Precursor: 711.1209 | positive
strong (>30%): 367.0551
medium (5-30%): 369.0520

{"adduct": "[2M+Na]+", "neutral_mass": "344.0653", "formula": "C17H16N2O2S2", "instrument": "Bruker timsTOF Pro 2", "collision_energy": "40 eV", "ccs": "258.8"}
